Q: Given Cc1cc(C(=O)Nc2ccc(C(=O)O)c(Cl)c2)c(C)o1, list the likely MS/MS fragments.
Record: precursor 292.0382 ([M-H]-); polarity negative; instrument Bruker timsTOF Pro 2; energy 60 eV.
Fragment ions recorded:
134.025		15
126.012		56
120.044		9
95.051		7
92.014		25
90.035		100
65.999		12
Ion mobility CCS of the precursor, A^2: 167.5
